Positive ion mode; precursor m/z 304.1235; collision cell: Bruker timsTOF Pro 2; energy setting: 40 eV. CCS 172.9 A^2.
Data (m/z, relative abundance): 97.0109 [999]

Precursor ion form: [M+H]+
From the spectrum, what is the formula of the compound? C14H17N5OS
Deduced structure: N1(C(=O)c2nccnc2N)CCN(Cc2ccsc2)CC1
Compound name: 3-{4-[(thiophen-3-yl)methyl]piperazine-1-carbonyl}pyrazin-2-amine
